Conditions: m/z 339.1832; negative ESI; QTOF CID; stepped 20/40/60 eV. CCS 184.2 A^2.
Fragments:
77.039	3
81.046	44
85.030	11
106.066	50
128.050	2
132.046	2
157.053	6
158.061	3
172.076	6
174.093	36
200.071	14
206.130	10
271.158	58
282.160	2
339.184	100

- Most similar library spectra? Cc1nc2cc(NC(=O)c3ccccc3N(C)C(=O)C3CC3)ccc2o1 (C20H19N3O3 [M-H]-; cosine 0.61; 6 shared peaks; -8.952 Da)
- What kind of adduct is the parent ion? [M-H]-
- Candidate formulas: C19H24N4O2 (+1.6 ppm), C15H32O6S (-4.4 ppm), C15H20N10 (+9.5 ppm); 38 CHNOPSFCl formulas within 10 ppm
- Formula: C19H24N4O2
- Peak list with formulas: 271.158 C15H19N4O-; 200.071 C12H10NO2-; 174.093 C11H12NO-; 172.076 C11H10NO-; 158.061 C10H8NO-; 106.066 C7H8N-; 81.046 C4H5N2-
- Rings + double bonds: 10
- Structure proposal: Cc1nccn1CCCNC(=O)c1ccccc1N(C)C(=O)C1CC1
